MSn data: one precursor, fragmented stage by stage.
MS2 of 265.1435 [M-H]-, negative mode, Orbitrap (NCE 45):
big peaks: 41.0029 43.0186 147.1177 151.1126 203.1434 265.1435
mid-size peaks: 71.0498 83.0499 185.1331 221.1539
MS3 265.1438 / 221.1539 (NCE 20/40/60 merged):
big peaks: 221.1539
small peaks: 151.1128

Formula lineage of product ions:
C15H21O4-, minus CO2 gives C14H21O2-
Proposed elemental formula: C15H22O4
Deduced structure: C=C(C(=O)O)C1CC2(C)C(O)CCC23OC1CC3C
